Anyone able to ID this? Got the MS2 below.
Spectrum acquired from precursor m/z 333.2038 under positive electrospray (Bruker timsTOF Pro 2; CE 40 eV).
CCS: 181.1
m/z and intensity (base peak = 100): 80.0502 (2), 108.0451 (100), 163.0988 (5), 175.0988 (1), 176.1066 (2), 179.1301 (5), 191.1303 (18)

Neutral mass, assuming [M+H]+: 333.2038 - 1.0073 = 332.1965 Da.
Taking C16H24N6O2 from the 26 candidates at 10 ppm (+1.4 ppm error, RDBE 8).
Product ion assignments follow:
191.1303 C10H15N4+, loss of C6H10N2O2
179.1301 C9H15N4+, loss of C7H10N2O2
163.0988 C8H11N4+, loss of C8H14N2O2
108.0451 C6H6NO+, loss of C10H19N5O
Pieces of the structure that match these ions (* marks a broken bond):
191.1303 *CC1CC(c2nnc(N(C)C)[nH]2)CC1*
179.1301 *C1CC(c2nnc(N(C)C)[nH]2)CC1*
108.0451 *C(=O)c1ccn(C)c1
With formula C16H24N6O2, the structure that explains the spectrum is CN(C)c1nnc(C2CC(O)C(CNC(=O)c3ccn(C)c3)C2)[nH]1.
A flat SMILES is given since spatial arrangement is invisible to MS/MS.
